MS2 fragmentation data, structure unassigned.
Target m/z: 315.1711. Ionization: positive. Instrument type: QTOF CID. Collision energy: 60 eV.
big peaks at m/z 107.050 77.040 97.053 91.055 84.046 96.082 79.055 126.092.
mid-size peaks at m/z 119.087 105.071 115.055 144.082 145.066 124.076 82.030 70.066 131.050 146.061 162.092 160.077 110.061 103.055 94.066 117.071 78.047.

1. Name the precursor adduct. [M+H]+
2. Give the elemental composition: C18H22N2O3
3. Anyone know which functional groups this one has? amide; benzene ring
4. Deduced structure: CCCc1nc(C)c(C(=O)N2Cc3ccccc3OCC2C)o1
